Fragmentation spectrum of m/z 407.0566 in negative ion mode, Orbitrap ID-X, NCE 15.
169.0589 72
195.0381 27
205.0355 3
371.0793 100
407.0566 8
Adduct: [M+Cl]-
Formula: C15H15F3N4O2S
Rdbe: 9
Smiles: CC(NC(=O)Nc1csnc1-c1ccccc1)C(=O)NCC(F)(F)F
